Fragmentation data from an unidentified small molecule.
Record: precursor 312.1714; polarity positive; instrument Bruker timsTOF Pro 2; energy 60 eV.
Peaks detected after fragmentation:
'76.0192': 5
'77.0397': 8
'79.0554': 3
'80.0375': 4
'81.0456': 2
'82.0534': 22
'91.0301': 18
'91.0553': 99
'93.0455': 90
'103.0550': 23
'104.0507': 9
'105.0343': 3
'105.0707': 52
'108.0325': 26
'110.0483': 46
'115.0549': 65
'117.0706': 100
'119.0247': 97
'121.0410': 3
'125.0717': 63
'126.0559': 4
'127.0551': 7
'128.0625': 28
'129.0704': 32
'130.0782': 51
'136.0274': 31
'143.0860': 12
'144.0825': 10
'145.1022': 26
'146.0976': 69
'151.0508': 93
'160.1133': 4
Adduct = [M+H]+
Formula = C18H21N3O2
Smiles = COc1cc(NC(=O)N2CCCC2(C)c2ccccc2)ccn1
